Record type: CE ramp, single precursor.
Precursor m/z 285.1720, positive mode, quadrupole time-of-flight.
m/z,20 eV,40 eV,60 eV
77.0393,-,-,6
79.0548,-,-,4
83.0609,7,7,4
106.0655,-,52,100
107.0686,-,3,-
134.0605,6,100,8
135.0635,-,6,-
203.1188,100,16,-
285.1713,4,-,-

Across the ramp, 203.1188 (C12H15N2O+) is the base peak at the low end and 106.0655 (C7H8N+) at the high end.
- Precursor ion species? [M+H]+
- Assigned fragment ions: 203.1188 C12H15N2O+; 134.0605 C8H8NO+; 106.0655 C7H8N+
- Determine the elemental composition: C16H20N4O
- SMILES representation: c1(C2CCCN2Cc2ccc(C(N)=O)cc2)nccn1C
- Record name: 4-{[2-(1-methyl-1H-imidazol-2-yl)pyrrolidin-1-yl]methyl}benzamide
